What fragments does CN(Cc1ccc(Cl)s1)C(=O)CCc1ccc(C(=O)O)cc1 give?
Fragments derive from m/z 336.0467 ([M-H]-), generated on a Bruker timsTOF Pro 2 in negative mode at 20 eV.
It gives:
|Mass|Abund|assignment|
|:-:|:-:|:-:|
|92.9806|7|C5HS-|
|162.0928|5|C10H12NO-|
|211.0173|4||
|256.0808|68|C15H14NOS-|
|292.0569|14|C15H15ClNOS-|
|300.0707|12|C16H14NO3S-|
|336.0472|100|C16H15ClNO3S-|
